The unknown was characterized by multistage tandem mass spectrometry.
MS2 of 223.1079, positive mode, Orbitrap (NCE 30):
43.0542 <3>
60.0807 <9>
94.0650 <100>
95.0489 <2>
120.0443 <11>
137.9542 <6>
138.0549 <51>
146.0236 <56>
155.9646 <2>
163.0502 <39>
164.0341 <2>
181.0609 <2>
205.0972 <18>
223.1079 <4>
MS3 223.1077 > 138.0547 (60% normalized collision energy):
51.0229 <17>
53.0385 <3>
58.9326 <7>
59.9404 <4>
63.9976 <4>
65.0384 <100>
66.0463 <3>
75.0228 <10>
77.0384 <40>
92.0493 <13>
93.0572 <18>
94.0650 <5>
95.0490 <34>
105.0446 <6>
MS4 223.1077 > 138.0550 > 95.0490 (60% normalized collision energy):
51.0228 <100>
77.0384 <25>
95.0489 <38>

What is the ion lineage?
C11H15N2O3+ -(C4H7NO)-> C7H8NO2+ -(CHNO)-> C6H7O+
adduct: [M+H]+
formula: C11H14N2O3
smiles: c1c(NC(=O)NC(C)C)cccc1C(=O)O
